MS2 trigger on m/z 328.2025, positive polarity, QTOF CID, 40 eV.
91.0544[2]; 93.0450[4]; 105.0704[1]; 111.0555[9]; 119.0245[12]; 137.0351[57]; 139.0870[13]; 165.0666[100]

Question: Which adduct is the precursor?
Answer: [M+H]+
Question: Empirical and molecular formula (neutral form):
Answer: C19H25N3O2
Question: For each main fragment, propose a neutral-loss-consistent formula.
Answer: 165.0666 C8H9N2O2+, 139.0870 C7H11N2O+, 137.0351 C6H5N2O2+, 119.0245 C6H3N2O+, 111.0555 C5H7N2O+
Question: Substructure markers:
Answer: 91.0544 = benzyl/tropylium
Question: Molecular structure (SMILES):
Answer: CCn1cc(NC(=O)NC(C)(C)CCc2ccccc2)ccc1=O
Question: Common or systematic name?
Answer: 3-(1-ethyl-6-oxo-1,6-dihydropyridin-3-yl)-1-(2-methyl-4-phenylbutan-2-yl)urea
